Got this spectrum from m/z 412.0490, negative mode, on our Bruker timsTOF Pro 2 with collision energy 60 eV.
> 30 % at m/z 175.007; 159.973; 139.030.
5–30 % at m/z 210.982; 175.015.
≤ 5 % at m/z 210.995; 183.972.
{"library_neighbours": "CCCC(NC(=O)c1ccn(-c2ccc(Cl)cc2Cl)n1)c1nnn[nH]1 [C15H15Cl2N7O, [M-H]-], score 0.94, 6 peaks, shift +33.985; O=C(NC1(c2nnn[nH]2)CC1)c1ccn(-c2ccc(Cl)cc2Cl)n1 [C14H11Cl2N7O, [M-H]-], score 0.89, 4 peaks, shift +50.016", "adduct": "[M-H]-", "candidate_formulas": "C18H13Cl2N7O (+1.0 ppm), C13H13ClFN9O2S (-5.5 ppm), C26H8FN3O2 (-9.1 ppm); 235 CHNOPSFCl formulas within 10 ppm", "formula": "C18H13Cl2N7O", "fragments": "210.982 C9H5Cl2N2-; 175.007 C9H4ClN2-; 139.030 C9H3N2-", "groups": "amide; benzene ring; pyrazole; aryl chloride", "smiles": "C(NC(=O)c1ccn(-c2ccc(Cl)cc2Cl)n1)(c1ccccc1)c1nn[nH]n1"}
